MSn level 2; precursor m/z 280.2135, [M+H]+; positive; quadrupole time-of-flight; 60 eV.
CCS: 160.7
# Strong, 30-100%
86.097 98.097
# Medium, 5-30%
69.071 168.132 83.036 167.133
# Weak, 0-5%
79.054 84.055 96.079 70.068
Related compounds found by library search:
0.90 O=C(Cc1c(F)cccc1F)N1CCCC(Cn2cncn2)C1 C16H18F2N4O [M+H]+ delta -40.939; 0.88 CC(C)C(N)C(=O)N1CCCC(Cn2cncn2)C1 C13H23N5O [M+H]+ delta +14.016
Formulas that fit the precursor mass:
C14H25N5O (+1.1 ppm), C11H26FN5O2 (-3.0 ppm), C12H30N3O2P (-4.8 ppm), C13H30ClN3O (-5.4 ppm), C13H29NO5 (+5.9 ppm)
Which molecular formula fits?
C14H25N5O
What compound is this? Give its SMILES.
CC(C)(C)C(N)C(=O)N1CCCC(Cn2cncn2)C1
